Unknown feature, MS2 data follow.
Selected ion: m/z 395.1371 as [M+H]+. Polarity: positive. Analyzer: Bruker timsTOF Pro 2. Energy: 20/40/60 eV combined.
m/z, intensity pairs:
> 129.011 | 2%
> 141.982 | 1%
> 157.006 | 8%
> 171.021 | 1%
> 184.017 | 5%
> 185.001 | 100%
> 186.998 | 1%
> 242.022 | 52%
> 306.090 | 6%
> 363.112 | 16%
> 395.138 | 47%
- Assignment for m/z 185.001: C8H6ClO3+
- From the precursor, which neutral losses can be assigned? CH4O (methanol) to 363.112
- Which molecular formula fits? C19H23ClN2O5
- Compound: 2-(2-chloro-6-methoxy-4-{2-methoxy-4-azatricyclo[4.2.1.0,3,7]nonane-4-carbonyl}phenoxy)acetamide
- Can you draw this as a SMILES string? COc1cc(C(=O)N2CC3CC4CC3C2C4OC)cc(Cl)c1OCC(N)=O
